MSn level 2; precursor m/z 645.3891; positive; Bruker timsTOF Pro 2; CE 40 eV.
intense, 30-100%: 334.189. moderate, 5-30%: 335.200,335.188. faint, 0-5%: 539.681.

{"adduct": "[2M+Na]+", "formula": "C19H25N3O"}
